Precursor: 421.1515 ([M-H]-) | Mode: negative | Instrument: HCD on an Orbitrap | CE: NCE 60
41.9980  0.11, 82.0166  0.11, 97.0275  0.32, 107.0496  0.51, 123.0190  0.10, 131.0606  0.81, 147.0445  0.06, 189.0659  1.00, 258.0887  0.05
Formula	C22H22N4O5
Fragments	258.0887 C13H12N3O3-; 147.0445 C9H7O2-; 107.0496 C7H7O-; 97.0275 C3H3N3O-; 41.9980 CNO-
Rdbe	14
Smiles	COc1ccc(N2CC(c3nnc(NC(=O)COc4ccc(C)cc4)o3)CC2=O)cc1
